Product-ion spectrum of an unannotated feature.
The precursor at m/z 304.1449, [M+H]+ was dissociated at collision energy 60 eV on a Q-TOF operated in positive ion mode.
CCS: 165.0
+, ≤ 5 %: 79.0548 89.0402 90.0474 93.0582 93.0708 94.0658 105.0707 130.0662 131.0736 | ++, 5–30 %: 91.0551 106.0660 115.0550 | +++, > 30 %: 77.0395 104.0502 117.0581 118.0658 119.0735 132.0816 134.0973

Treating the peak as [M+H]+ leaves a neutral of 304.1449 - 1.0073 = 303.1376 Da.
29 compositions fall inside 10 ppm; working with C19H17N3O (+1.5 ppm; RDBE 13).
Explained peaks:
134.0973 C9H12N+, loss of C10H6N2O
132.0816 C9H10N+, loss of C10H8N2O
119.0735 C8H9N+, loss of C11H9N2O
118.0658 C8H8N+, loss of C11H10N2O
117.0581 C8H7N+, loss of C11H11N2O
115.0550 C9H7+, loss of C10H11N3O
104.0502 C7H6N+, loss of C12H12N2O
91.0551 C7H7+, loss of C12H11N3O
77.0395 C6H5+, loss of C13H13N3O; phenyl
Matched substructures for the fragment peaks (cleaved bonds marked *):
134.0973 *CCN(C)c1ccccc1
132.0816 *CCN(C)c1ccccc1
119.0735 *CN(C)c1ccccc1
118.0658 *CN(C)c1ccccc1
It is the C19H17N3O compound drawn as CN(CCn1cc(C#N)c(=O)c2ccccc21)c1ccccc1.
